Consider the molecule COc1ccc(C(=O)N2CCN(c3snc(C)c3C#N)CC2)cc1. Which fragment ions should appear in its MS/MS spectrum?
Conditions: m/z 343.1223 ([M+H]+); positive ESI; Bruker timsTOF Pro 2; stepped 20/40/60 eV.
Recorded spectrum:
>30% | 135.0448 [C8H7O2+]
5-30% | 77.0398 [C6H5+], 92.0263, 107.0500 [C7H7O+], 343.1224 [C17H19N4O2S+]
Ion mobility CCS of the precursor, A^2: 270.9
